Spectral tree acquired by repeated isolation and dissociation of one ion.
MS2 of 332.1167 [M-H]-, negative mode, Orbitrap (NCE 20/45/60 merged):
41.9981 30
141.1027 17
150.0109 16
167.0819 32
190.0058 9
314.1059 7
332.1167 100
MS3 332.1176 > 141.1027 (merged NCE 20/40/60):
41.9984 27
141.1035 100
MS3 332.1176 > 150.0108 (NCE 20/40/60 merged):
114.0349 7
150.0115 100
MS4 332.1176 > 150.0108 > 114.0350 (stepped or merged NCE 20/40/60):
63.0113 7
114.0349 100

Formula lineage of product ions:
C17H19ClN3O2- -(C10H6ClNO)-> C7H13N2O-
C17H19ClN3O2- -(C9H14N2O2)-> C8H5ClN- -(ClH)-> C8H4N-
- Composition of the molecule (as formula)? C17H20ClN3O2
- What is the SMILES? c1c(Cl)ccc2ccn(CC(=O)NC3(C(N)=O)CCCCC3)c12
